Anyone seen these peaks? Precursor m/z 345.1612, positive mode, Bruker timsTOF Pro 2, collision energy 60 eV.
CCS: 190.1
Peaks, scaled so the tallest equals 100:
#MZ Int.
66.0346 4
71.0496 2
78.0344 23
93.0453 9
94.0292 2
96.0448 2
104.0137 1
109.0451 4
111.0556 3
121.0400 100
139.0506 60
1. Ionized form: [M+H-2H2O]+
2. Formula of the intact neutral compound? C22H24N2O4
3. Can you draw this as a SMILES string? Cc1ccccc1C(CC(=O)O)NC(=O)CCN1C(=O)CCc2ccccc21
